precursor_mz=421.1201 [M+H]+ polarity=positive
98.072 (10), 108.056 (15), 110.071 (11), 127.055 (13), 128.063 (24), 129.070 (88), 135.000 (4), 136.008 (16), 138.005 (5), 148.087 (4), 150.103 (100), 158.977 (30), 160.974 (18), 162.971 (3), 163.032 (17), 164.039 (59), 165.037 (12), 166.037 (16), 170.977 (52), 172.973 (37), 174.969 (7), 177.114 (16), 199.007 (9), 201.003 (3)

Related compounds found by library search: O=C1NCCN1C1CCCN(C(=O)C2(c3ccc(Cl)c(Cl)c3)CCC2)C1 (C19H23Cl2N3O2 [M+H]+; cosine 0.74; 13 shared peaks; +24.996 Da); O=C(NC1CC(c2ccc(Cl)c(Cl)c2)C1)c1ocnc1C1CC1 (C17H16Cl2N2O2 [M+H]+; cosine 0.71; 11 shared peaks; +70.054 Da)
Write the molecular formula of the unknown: C20H22Cl2N4O2
Fragment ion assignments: 177.114 C9H13N4+, 170.977 C8H5Cl2+, 164.039 C10H9Cl+, 163.032 C10H8Cl+, 158.977 C7H5Cl2+, 150.103 C8H12N3+, 129.070 C10H9+, 128.063 C10H8+
Structure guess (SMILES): Cn1ccc(N2CCCC(NC(=O)C3(c4ccc(Cl)c(Cl)c4)CCC3)C2=O)n1
Instrument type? Bruker timsTOF Pro 2
Collision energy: 60 eV
CCS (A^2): 195.9
